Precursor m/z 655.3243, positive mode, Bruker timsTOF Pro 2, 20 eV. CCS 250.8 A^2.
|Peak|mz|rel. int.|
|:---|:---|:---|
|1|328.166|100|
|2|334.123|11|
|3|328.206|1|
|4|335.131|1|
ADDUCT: [2M+H]+
FORMULA: C18H21N3O3
PRECURSOR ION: C36H43N6O6+
FRAGMENTS: 328.166 C18H22N3O3+
